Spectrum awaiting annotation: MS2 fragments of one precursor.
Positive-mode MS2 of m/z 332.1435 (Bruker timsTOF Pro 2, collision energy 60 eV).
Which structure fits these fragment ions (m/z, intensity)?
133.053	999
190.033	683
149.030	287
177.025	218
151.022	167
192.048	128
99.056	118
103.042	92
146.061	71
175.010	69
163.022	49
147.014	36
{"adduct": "[M+H]+", "neutral_mass": "331.1354", "fragments": "192.048 C10H10NOS+, 190.033 C10H8NOS+, 177.025 C9H7NOS+, 175.010 C9H5NOS+, 149.030 C8H7NS+, 147.014 C8H5NS+, 99.056 C4H7N2O+", "formula": "C17H21N3O2S", "smiles": "COc1ccc(-c2ncc(C(=O)N3CCC(N)CC3C)s2)cc1"}
